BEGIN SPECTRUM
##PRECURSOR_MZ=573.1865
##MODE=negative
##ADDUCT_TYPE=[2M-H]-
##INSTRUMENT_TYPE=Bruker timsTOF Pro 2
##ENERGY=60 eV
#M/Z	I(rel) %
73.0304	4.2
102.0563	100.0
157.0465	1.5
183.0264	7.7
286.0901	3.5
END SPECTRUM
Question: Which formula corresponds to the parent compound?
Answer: C13H15F2NO4
Question: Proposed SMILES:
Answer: CC(CNC(=O)Cc1ccc(OC(F)F)cc1)C(=O)O
